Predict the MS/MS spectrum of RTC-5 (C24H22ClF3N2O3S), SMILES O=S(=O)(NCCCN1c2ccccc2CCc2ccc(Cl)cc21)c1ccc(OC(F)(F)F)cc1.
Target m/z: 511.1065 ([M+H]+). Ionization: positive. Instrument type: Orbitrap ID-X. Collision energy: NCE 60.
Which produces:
123.0352	15
179.0316	27
189.0271	99
194.0965	15	C14H12N+
214.0420	18	C13H9ClN+
224.9831	100	C7H4F3O3S+
228.0577	15	C14H11ClN+
229.0656	55
